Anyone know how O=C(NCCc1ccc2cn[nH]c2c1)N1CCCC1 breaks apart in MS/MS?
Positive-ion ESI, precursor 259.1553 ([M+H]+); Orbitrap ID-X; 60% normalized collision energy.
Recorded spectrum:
(55.0176;0.04),(55.0540;1.00),(56.0128;0.16),(70.0648;0.04),(72.0804;0.58),(91.0538;0.15),(98.0597;0.39),(117.0569;0.07),(118.0647;0.18),(119.0601;0.02),(128.0491;0.04),(145.0756;0.35)
